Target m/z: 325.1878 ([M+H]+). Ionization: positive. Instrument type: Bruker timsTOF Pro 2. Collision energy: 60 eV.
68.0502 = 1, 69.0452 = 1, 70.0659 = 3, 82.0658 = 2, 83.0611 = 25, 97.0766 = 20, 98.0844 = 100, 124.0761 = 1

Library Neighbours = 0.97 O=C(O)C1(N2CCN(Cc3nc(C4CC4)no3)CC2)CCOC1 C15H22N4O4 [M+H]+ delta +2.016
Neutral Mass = 324.1798
Formula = C15H24N4O4
Smiles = CCCc1noc(CN2CCN(C3(C(=O)O)CCOC3)CC2)n1
